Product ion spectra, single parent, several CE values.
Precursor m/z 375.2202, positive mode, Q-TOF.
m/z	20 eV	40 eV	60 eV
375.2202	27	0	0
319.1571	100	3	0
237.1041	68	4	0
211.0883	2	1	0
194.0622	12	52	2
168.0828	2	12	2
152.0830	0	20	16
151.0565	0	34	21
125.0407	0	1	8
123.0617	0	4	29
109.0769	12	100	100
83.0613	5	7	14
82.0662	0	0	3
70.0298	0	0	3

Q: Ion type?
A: [M+H]+
Q: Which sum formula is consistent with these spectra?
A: C20H27FN4O2
Q: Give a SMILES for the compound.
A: Cc1nn(C(C)(C)C)cc1C(C)NC(=O)N1CCOc2cccc(F)c2C1
